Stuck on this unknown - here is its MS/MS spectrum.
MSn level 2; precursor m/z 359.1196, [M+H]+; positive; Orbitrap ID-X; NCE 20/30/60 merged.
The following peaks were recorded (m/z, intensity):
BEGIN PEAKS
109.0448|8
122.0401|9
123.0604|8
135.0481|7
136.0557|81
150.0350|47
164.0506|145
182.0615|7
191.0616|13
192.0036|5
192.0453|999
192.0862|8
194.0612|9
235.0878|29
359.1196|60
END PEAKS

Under [M+H]+, neutral M equals 359.1196 - 1.0073 = 358.1123 Da.
Accurate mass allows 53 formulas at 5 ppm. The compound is C19H16F2N2O3 (-1.6 ppm, 12 rings plus double bonds).
Major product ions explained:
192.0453 C10H7FNO2+, loss of C9H10FNO
164.0506 C9H7FNO+, loss of C10H10FNO2
150.0350 C8H5FNO+, loss of C11H12FNO2
136.0557 C8H7FN+, loss of C11H10FNO3
The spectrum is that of 7-fluoro-6-(6-fluoro-2,3,4,5-tetrahydro-1,4-benzoxazepine-4-carbonyl)-1,2,3,4-tetrahydroquinolin-2-one, C19H16F2N2O3, SMILES O=C1CCc2cc(C(=O)N3CCOc4cccc(F)c4C3)c(F)cc2N1.
